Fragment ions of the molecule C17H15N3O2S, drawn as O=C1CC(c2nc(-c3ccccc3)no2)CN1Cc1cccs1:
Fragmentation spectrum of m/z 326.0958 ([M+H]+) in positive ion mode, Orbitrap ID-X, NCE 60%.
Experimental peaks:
(53.0387, 10), (67.0179, 7), (96.0446, 7), (97.0109, 100), (119.0607, 3), (142.0656, 3), (144.0449, 3), (185.0719, 8)
